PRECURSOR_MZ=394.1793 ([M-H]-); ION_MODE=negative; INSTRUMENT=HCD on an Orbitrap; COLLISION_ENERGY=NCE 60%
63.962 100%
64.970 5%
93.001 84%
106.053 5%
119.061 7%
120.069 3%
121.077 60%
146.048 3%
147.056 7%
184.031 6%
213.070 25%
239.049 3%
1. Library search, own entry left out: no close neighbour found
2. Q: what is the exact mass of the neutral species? 395.1879
3. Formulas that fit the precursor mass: C19H29N3O4S (-3.3 ppm), C16H30ClF4NO3 (+3.9 ppm), C17H23F2N7O2 (-3.9 ppm); 40 CHNOPSFCl formulas within 5 ppm
4. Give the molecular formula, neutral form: C19H29N3O4S
5. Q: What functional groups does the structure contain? methoxy; aniline nitrogen; sulfonamide; urea; benzene ring
6. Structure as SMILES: CCS(=O)(=O)Nc1ccc(NC(=O)NC2C(C)C(OC)C23CCC3)cc1C
